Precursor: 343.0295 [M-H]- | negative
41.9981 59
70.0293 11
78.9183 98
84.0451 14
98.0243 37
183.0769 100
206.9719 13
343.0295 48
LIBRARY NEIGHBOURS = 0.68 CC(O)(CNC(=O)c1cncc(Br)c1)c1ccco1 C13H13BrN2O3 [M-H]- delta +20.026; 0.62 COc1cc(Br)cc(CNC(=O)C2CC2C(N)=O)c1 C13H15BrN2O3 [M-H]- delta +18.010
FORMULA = C13H17BrN2O4
DIAGNOSTIC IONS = 78.9183 = bromide, 41.9981 = cyanate
SMILES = Cc1cc(C(=O)NCC(O)CN2CCCC2=O)oc1Br
INSTRUMENT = Orbitrap ID-X
COLLISION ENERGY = NCE 20/30/60 merged
